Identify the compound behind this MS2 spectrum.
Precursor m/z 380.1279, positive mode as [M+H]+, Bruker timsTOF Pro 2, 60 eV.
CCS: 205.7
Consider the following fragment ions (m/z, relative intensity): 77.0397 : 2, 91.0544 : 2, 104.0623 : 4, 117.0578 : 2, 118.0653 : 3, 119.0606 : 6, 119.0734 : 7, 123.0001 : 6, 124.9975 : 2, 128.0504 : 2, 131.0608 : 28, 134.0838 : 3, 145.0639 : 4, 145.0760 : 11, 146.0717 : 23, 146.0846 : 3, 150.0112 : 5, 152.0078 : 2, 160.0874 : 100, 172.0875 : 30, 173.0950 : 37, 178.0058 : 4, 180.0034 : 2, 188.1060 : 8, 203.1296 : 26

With [M+H]+ as the ion type, we get M = 380.1279 - 1.0073 = 379.1206.
Formula: C20H18ClN5O, +1.7 ppm, RDBE 14 (one of 121 candidates at 10 ppm).
Can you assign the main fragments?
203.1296 C11H15N4+, loss of C9H4ClNO
178.0058 C9H5ClNO+, loss of C11H14N4
172.0875 C10H10N3+, loss of C10H9ClN2O
160.0874 C9H10N3+, loss of C11H9ClN2O
150.0112 C8H5ClN+, loss of C12H14N4O
146.0717 C8H8N3+, loss of C12H11ClN2O
145.0760 C9H9N2+, loss of C11H10ClN3O
Suggested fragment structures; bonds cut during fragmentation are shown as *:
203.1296 *N(C)C(C)c1ccc(-n2cncn2)cc1
178.0058 *C(=O)c1cc2cc(Cl)ccc2[nH]1
172.0875 *C(C)c1ccc(-n2cncn2)cc1
160.0874 *C(*)c1ccc(-n2cncn2)cc1
Assigned: 5-chloro-N-methyl-N-{1-[4-(1H-1,2,4-triazol-1-yl)phenyl]ethyl}-1H-indole-2-carboxamide / C20H18ClN5O / CC(c1ccc(-n2cncn2)cc1)N(C)C(=O)c1cc2cc(Cl)ccc2[nH]1
